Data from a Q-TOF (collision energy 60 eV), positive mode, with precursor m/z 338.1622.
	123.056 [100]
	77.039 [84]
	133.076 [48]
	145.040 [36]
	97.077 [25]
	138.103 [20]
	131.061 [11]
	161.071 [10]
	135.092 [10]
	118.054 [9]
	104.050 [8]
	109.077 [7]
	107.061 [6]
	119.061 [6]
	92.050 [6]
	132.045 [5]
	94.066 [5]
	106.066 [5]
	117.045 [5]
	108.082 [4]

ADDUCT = [M+H]+
NEUTRAL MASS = 337.1539
CANDIDATE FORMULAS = C12H24ClF4N3O (+1.5 ppm), C18H19N5O2 (+3.1 ppm), C15H25F2NO3S (+7.7 ppm); 35 CHNOPSFCl formulas within 10 ppm
FORMULA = C18H19N5O2
PRECURSOR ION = C18H20N5O2+
DIAGNOSTIC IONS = 77.039 = phenyl
NAME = 5-(1,5-dimethyl-1H-pyrazol-4-yl)-1-methyl-4-(3-phenyl-1,2,4-oxadiazol-5-yl)pyrrolidin-2-one
SMILES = Cc1c(C2C(c3nc(-c4ccccc4)no3)CC(=O)N2C)cnn1C
